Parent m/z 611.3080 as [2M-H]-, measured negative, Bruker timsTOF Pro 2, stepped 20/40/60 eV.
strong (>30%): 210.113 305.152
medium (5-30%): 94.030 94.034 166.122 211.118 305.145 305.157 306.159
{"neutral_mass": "306.1580", "formula": "C16H22N2O4", "fragments": "305.152 C16H21N2O4-; 210.113 C11H16NO3-; 166.122 C10H16NO-", "smiles": "O=C(O)CCC1CCCCN1C(=O)CCn1ccccc1=O", "name": "3-{1-[3-(2-oxo-1,2-dihydropyridin-1-yl)propanoyl]piperidin-2-yl}propanoic acid"}
